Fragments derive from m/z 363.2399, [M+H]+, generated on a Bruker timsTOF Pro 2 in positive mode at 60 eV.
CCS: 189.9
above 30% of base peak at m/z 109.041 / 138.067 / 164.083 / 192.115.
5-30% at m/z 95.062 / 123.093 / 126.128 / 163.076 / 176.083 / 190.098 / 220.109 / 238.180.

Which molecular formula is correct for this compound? C19H30N4O3. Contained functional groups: amide, alcohol, methoxy, aniline nitrogen, piperidine, pyrrolidine, pyrimidine. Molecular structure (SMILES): CCCC1(CO)CCN(C(=O)C2CCN(c3nccc(OC)n3)CC2)C1. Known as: {1-[1-(4-methoxypyrimidin-2-yl)piperidine-4-carbonyl]-3-propylpyrrolidin-3-yl}methanol.
